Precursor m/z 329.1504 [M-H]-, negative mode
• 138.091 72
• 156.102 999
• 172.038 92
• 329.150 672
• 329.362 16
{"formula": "C18H22N2O4", "rdbe": "9", "smiles": "O=C(O)CCC1CCCCN1C(=O)CN1Cc2ccccc2C1=O", "instrument": "Bruker timsTOF Pro 2", "collision_energy": "20 eV", "ccs": "193.2"}
